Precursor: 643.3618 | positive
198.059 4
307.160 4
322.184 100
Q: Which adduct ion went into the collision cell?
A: [2M+H]+
Q: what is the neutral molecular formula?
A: C18H27NO2S
Q: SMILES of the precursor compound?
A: CS(=O)c1ccc(CC(=O)NCC2(C)CCCCCC2)cc1
Q: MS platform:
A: Bruker timsTOF Pro 2
Q: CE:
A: 40 eV
Q: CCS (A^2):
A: 258.2
